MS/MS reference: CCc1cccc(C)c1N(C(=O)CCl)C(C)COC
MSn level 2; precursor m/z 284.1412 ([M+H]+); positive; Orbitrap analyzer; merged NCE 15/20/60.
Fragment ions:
(252.1150 100)
(176.1434 21)
(134.0963 14)
(284.1415 14)
(133.0885 7)
(146.0964 5)
(160.1121 5)
(91.0540 3)
